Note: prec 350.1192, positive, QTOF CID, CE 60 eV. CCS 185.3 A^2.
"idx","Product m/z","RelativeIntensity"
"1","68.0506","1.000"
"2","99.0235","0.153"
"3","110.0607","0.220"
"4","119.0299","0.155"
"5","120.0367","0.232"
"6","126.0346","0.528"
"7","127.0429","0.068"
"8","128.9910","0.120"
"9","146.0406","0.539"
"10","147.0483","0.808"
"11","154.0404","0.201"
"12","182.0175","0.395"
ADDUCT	[M+H]+
NEUTRAL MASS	349.1106
CANDIDATE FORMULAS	C8H19Cl2F2N9 (+3.1 ppm), C16H17ClFN5O (+3.9 ppm), C10H24FN3O5S2 (-6.4 ppm), C13H23ClF3NO2S (+8.3 ppm), C10H22ClF2N5O2S (-9.0 ppm); 85 CHNOPSFCl formulas within 10 ppm
FORMULA	C16H17ClFN5O
FRAGMENTS	154.0404 C9H4N3+, 128.9910 C6H3ClF+, 110.0607 C6H8NO+, 68.0506 C4H6N+
SMILES	c1c(-n2cc(CN(C)Cc3c(C)noc3C)nn2)ccc(F)c1Cl
